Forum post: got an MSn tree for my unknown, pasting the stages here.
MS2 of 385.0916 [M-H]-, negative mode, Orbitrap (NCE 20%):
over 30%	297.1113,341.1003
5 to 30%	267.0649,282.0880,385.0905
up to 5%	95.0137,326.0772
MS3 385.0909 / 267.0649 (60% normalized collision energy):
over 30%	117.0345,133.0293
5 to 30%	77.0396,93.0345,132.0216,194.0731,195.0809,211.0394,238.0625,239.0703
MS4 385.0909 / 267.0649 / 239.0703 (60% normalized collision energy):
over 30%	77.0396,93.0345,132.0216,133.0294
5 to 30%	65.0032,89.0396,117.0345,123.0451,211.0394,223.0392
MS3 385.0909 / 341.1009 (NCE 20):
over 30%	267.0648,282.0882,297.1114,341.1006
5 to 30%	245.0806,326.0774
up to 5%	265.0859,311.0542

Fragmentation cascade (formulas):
C20H17O8-, minus C4H6O4 gives C16H11O4-, minus CO gives C15H11O3-
C20H17O8-, minus CO2 gives C19H17O6-
FORMULA	C20H18O8
CLASS	Biphenyls and derivatives
SMILES	O=C(O)CC1OC(=O)C=C1c1cc(OC)c(-c2ccc(O)cc2)c(O)c1OC
NAME	2-[3-[3-hydroxy-4-(4-hydroxyphenyl)-2,5-dimethoxyphenyl]-5-oxo-2H-furan-2-yl]acetic acid
